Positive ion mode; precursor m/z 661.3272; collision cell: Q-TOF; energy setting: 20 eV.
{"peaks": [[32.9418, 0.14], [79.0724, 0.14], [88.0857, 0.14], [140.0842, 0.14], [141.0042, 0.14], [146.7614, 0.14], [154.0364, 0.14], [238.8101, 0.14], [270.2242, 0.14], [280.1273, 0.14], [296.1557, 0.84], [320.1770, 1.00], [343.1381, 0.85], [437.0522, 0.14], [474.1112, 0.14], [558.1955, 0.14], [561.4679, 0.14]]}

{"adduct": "[2M+Na]+", "formula": "C17H22FN3O2", "smiles": "CCOc1ccc(F)cc1NC(=O)c1cc(C)n(C(C)(C)C)n1"}
